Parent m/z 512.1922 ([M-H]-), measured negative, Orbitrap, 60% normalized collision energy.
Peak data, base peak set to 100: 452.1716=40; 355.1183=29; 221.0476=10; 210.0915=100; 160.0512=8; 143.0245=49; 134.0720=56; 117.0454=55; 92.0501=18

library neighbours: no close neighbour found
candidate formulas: C15H38Cl2N7O6P (-0.7 ppm), C27H31NO9 (-0.8 ppm), C28H27N5O5 (-3.4 ppm), C21H32F5N5S2 (-4.8 ppm); 166 CHNOPSFCl formulas within 5 ppm
formula: C28H27N5O5
fragments: 210.0915 C14H12NO-, 134.0720 C7H8N3-, 117.0454 C7H5N2-
class: Anilides
smiles: C=Cc1cc(C(=O)Nc2ccc(C(=N)N)cc2)c(-c2ccc(C(=O)NCC3CC3)nc2C(=O)O)cc1OC
name: Avoralstat
